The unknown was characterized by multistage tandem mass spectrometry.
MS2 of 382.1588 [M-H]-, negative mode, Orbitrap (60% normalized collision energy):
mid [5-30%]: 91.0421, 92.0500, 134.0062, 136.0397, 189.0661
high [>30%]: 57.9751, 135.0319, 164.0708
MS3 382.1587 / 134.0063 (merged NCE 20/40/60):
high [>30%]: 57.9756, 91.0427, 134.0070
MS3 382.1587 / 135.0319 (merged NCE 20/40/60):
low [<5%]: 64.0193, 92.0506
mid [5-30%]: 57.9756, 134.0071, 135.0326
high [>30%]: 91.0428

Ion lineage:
C21H24N3O2S-, minus C14H20N2O2 gives C7H4NS-
C21H24N3O2S-, minus C14H19N2S gives C7H5NO2-
- Based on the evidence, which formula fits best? C21H25N3O2S
- Annotation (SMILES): CCOC(=O)c1ccc(NC(=S)N2CCN(Cc3ccccc3)CC2)cc1
